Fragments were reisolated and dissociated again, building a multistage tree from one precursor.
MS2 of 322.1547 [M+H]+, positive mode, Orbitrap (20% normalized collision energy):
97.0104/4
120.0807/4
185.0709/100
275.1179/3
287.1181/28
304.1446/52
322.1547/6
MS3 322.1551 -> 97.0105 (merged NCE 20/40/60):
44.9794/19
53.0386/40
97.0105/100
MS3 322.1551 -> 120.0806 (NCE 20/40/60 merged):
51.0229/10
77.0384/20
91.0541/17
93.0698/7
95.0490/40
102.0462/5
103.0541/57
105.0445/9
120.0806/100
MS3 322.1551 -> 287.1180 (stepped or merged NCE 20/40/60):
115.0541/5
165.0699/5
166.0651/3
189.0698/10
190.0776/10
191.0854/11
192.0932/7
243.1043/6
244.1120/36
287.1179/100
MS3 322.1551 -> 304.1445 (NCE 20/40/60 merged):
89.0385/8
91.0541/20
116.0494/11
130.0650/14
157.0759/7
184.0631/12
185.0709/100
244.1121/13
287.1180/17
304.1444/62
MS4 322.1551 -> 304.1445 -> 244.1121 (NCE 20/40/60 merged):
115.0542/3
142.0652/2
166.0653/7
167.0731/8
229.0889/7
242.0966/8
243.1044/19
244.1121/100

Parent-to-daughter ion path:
C19H20N3O2+ -(C11H10N2O2)-> C8H10N+
C19H20N3O2+ -(H5NO)-> C19H15N2O+
C19H20N3O2+ -(H2O)-> C19H18N3O+ -(CH4N2O)-> C18H14N+
What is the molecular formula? C19H19N3O2
Candidate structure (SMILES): OC(CNCc1cccc(Oc2ncccn2)c1)c1ccccc1
